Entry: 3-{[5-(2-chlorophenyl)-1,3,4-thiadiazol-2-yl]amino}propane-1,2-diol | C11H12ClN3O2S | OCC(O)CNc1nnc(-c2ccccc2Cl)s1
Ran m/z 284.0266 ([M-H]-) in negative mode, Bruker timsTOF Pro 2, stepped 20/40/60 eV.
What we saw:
over 30%: 284.0267 [C11H11ClN3O2S-],224.0058 [C9H7ClN3S-],151.0066,209.9899 [C8H5ClN3S-]
5 to 30%: 184.9948,115.0509
up to 5%: 115.0546
